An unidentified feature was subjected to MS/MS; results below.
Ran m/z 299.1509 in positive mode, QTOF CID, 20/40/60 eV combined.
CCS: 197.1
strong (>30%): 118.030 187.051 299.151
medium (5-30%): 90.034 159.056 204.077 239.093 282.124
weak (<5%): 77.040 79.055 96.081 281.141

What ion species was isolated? [M+H]+
Computed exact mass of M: 298.1430
Precursor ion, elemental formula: C16H19N4O2+
What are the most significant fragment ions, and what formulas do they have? 282.124 C16H16N3O2+; 281.141 C16H17N4O+; 239.093 C13H11N4O+; 204.077 C10H10N3O2+; 187.051 C10H7N2O2+; 159.056 C9H7N2O+; 96.081 C6H10N+
Note: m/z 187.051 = C10H7N2O2+
Which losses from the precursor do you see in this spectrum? H3N (ammonia) to 282.124, H2O (water) to 281.141
Which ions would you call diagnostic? 77.040 = phenyl
Which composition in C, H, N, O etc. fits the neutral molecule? C16H18N4O2
Rings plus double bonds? 10
Detected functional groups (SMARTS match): amide, primary amine, benzene ring, pyrrolidine, pyrimidine
Which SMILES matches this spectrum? Cc1nc2cc(C(=O)N3CC4CCC4(N)C3)ccc2c(=O)[nH]1
